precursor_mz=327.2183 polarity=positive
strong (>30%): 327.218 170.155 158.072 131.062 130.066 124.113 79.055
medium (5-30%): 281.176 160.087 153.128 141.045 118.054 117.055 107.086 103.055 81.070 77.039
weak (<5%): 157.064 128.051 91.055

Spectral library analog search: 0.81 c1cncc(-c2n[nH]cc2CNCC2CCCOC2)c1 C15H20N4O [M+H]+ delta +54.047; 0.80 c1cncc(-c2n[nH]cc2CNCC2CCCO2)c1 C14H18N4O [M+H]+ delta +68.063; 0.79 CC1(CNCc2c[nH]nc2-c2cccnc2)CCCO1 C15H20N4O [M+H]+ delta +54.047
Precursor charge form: [M+H]+
Neutral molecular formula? C19H26N4O
Determine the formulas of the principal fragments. 170.155 C10H20NO+, 160.087 C9H10N3+, 158.072 C9H8N3+, 124.113 C8H14N+, 79.055 C6H7+
Total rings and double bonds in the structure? 9
Inferred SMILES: CCOC1CC(NCc2c[nH]nc2-c2cccnc2)C12CCCC2
MS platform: Bruker timsTOF Pro 2
CE: stepped 20/40/60 eV
Collision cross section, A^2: 176.8
